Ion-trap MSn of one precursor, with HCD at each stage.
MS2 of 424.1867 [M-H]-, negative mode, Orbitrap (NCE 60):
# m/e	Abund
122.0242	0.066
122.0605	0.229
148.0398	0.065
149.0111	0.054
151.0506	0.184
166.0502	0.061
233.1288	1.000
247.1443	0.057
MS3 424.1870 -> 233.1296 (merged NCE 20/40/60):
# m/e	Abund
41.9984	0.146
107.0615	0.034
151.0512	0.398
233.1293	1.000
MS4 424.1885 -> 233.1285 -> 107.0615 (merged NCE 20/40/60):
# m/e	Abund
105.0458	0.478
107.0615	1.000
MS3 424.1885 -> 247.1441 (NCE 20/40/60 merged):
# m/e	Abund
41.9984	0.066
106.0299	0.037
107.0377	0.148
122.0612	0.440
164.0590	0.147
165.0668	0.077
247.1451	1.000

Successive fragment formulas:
C23H26N3O5- -(C10H9NO3)-> C13H17N2O2- -(C7H10O2)-> C6H7N2-
C23H26N3O5- -(C9H7NO3)-> C14H19N2O2-
Formula: C23H27N3O5
Smiles: n1(C2CCCCC2)c(=O)c2c(n(CC(=O)Nc3ccc4c(c3)OCCO4)c1=O)CCC2
